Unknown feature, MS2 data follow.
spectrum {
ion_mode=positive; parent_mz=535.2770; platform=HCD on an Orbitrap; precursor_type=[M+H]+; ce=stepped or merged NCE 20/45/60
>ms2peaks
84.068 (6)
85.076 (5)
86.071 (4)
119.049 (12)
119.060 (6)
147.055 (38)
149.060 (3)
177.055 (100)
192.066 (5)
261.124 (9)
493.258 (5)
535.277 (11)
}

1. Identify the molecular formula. C27H34N8O4
2. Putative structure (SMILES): COC(=O)c1cc(CN2CCN(C(=N)N)CC2)cc(C(=O)N2CCN(C(=O)c3ccc(C(=N)N)cc3)CC2)c1
